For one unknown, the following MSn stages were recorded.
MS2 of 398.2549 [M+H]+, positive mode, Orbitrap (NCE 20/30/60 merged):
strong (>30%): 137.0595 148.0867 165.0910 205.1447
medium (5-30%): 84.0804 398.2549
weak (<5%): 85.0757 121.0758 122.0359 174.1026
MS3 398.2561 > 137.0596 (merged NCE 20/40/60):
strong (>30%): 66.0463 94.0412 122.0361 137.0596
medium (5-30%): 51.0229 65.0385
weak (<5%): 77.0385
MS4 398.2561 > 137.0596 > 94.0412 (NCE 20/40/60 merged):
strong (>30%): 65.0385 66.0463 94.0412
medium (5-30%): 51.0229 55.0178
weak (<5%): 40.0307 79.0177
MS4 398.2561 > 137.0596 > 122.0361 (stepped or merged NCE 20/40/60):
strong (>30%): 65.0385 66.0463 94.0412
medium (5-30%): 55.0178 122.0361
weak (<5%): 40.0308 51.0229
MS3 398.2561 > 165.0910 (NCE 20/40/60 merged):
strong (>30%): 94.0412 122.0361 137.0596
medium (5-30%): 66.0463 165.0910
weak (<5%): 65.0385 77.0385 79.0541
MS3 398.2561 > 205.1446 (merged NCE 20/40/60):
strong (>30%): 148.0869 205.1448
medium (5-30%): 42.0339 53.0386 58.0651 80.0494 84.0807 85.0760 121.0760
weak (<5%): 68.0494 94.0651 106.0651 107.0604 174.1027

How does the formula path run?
C22H32N5O2+ -(C14H23N5)-> C8H9O2+ -(C2H3O)-> C6H6O+
C22H32N5O2+ -(C14H23N5)-> C8H9O2+ -(CH3)-> C7H6O2+
C22H32N5O2+ -(C12H19N5)-> C10H13O2+
C22H32N5O2+ -(C11H15NO2)-> C11H17N4+
1. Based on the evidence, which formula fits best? C22H31N5O2
2. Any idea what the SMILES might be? CN1CCN(c2ncc3c(n2)CCN(Cc2ccc(OCC)c(OC)c2)C3)CC1
3. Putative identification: 1-{6-[(4-ETHOXY-3-METHOXYPHENYL)METHYL]-5H,6H,7H,8H-PYRIDO[4,3-D]PYRIMIDIN-2-YL}-4-METHYLPIPERAZINE
